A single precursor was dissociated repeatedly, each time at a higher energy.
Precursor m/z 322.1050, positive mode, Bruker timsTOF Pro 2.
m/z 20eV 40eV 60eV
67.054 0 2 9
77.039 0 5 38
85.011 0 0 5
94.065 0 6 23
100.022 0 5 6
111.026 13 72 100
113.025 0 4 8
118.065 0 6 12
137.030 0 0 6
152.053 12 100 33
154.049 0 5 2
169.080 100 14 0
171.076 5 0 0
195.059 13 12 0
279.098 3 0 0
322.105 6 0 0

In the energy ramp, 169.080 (C8H13N2S+) starts as the base peak and 111.026 (C6H7S+) ends as it.
- Which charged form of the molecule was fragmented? [M+H]+
- Key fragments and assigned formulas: 195.059 C9H11N2OS+, 169.080 C8H13N2S+, 152.053 C8H10NS+, 111.026 C6H7S+
- Deduce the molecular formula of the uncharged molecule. C15H19N3OS2
- What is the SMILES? C1CCC(c2csc(C)n2)N1C(=O)NCc1cscc1C
- Proper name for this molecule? 2-(2-methyl-1,3-thiazol-4-yl)-N-[(4-methylthiophen-3-yl)methyl]pyrrolidine-1-carboxamide
